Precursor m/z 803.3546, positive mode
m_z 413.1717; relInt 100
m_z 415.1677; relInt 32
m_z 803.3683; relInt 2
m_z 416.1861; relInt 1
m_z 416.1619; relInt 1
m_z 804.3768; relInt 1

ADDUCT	[2M+Na]+
NEUTRAL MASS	390.1823
FORMULA	C20H27ClN4O2
PRECURSOR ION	C40H54Cl2N8NaO4+
INSTRUMENT	Bruker timsTOF Pro 2
COLLISION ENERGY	20 eV
CCS	276.1
